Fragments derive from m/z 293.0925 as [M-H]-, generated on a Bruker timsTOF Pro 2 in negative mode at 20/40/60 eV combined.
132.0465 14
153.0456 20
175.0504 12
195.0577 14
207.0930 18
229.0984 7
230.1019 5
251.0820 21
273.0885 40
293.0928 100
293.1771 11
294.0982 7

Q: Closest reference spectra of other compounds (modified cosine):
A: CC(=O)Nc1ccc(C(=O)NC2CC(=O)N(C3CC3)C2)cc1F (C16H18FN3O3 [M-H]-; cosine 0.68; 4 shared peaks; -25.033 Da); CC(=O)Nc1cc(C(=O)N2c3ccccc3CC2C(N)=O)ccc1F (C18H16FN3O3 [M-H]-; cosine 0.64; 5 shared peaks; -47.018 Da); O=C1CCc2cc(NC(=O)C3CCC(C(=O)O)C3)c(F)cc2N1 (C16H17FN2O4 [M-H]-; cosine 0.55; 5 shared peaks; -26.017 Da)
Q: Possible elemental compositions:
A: C8H16FN6O3P (-2.6 ppm), C7H15ClF4N6 (+5.1 ppm), C14H15FN2O4 (-6.2 ppm), C13H10N8O (+6.9 ppm); 38 CHNOPSFCl formulas within 10 ppm
Q: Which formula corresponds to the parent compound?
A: C14H15FN2O4
Q: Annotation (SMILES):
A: CC(=O)Nc1cc(C(=O)NCC2(C(=O)O)CC2)ccc1F
Q: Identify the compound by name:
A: 1-{[(3-acetamido-4-fluorophenyl)formamido]methyl}cyclopropane-1-carboxylic acid
